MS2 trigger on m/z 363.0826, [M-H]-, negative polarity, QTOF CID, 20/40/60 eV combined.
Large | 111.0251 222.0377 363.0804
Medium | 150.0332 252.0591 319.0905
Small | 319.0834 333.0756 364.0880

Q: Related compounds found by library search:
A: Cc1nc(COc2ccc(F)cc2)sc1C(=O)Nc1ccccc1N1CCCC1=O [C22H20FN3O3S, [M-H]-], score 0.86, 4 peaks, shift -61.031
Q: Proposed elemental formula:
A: C17H17FN2O4S
Q: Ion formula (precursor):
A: C17H16FN2O4S-
Q: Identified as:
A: 1-{2-[(4-fluorophenoxy)methyl]-4-methyl-1,3-thiazole-5-carbonyl}pyrrolidine-3-carboxylic acid
Q: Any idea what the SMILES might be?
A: Cc1nc(COc2ccc(F)cc2)sc1C(=O)N1CCC(C(=O)O)C1
